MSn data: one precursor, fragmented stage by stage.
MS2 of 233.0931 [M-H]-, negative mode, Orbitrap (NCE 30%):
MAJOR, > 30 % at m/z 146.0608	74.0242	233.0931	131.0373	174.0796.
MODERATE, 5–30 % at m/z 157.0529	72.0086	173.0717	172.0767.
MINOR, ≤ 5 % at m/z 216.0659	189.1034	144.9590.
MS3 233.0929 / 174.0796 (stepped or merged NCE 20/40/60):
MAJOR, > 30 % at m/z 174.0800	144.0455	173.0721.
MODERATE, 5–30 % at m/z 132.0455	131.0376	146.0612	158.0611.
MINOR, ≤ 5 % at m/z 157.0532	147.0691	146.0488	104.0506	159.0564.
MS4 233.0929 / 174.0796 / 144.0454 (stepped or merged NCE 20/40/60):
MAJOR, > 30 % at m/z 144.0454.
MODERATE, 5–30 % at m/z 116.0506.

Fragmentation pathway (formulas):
C12H13N2O3-, minus C2H3O2 gives C10H10N2O-, minus CH4N gives C9H6NO-
State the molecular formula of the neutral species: C12H14N2O3
Q: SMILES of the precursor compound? COc1ccc2[nH]cc(CC(N)C(=O)O)c2c1
Which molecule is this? 5-Methoxy-dl-tryptophan
